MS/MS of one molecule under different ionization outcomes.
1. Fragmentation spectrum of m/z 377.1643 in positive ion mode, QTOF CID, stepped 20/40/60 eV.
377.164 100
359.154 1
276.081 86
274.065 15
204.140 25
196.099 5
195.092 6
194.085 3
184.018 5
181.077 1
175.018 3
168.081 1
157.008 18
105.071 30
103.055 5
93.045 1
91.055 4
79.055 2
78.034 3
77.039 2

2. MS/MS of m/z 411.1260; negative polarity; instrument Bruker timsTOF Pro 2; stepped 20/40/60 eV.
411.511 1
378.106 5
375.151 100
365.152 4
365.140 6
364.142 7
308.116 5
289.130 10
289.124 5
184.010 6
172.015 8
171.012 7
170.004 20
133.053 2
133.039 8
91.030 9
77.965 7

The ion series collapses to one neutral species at 376.1570 from 377.1643 as [M+H]+; 376.1566 from 411.1260 as [M+Cl]-.
Formula	C18H24N4O3S
Fragments	from the [M+H]+ precursor, 276.081 C13H14N3O2S+, 274.065 C13H12N3O2S+, 204.140 C13H18NO+, 157.008 C5H5N2O2S+, 105.071 C8H9+
Smiles	NS(=O)(=O)c1ccc(NCc2ccccc2CN2CCC(O)CC2)nc1
